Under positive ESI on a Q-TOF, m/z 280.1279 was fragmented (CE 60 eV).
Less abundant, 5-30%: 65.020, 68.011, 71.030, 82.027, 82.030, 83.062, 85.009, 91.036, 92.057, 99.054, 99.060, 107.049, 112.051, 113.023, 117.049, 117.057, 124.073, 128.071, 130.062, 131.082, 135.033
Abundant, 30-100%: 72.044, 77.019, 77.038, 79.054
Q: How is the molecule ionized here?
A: [M+H]+
Q: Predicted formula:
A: C11H16F3N3O2
Q: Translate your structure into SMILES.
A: CCC(C)C(NC(=O)Nc1conc1C)C(F)(F)F
